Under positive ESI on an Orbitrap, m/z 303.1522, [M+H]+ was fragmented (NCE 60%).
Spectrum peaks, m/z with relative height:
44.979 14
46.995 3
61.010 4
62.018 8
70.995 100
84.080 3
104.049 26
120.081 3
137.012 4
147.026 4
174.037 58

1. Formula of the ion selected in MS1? C17H23N2OS+
2. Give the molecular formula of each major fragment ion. 174.037 C10H8NS+
3. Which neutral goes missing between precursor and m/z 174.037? C7H15NO
4. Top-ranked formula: C17H22N2OS
5. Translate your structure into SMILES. CN(Cc1csc(-c2ccccc2)n1)CC1CCCCO1
